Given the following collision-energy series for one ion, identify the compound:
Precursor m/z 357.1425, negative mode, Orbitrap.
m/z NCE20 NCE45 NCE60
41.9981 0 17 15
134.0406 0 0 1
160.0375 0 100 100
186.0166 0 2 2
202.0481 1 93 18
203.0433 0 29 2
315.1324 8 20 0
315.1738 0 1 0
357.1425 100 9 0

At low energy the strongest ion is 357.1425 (C17H20F3N2O3-), but at high energy 160.0375 (C7H5F3N-) outgrows it.
- Anyone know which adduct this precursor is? [M-H]-
- Provide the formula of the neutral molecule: C17H21F3N2O3
- Proposed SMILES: CC(=O)Nc1cc(C(=O)NC2CCC(CO)CC2)cc(C(F)(F)F)c1
